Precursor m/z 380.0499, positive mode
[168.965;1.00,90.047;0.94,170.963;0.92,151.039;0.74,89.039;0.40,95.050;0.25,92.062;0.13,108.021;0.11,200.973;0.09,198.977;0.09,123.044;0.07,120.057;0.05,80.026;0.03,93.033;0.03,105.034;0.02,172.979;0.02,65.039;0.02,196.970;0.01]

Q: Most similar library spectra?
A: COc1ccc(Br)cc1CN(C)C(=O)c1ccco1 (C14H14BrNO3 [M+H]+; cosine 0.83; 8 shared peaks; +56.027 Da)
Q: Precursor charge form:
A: [M+H]+
Q: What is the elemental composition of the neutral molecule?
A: C17H18BrNO4
Q: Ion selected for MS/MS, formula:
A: C17H19BrNO4+
Q: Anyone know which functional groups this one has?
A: amide; phenol; methoxy; benzene ring; aryl bromide
Q: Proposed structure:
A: COc1ccc(C(=O)N(C)Cc2cc(Br)ccc2OC)c(O)c1
Q: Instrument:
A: Bruker timsTOF Pro 2
Q: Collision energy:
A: 60 eV
Q: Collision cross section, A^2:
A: 179.7
